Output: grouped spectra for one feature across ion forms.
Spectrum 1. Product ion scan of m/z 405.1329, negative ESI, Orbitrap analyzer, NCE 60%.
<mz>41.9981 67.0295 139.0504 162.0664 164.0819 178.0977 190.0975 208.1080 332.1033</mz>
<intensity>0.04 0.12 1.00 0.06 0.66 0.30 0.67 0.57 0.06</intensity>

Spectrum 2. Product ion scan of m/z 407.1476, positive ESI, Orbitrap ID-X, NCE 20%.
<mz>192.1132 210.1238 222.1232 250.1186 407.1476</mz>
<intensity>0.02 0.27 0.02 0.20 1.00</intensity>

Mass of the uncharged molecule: 406.1402 from 405.1329 as [M-H]-; 406.1403 from 407.1476 as [M+H]+.
{"formula": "C19H23ClN4O4", "fragments": "from the [M+H]+ precursor, 250.1186 C12H16N3O3+; 210.1238 C10H16N3O2+", "smiles": "O1CCN(c2nc(CC)cc(=O)n2CC(=O)Nc2ccc(OC)c(Cl)c2)CC1", "name": "N-(3-CHLORO-4-METHOXYPHENYL)-2-[4-ETHYL-2-(MORPHOLIN-4-YL)-6-OXO-1,6-DIHYDROPYRIMIDIN-1-YL]ACETAMIDE"}
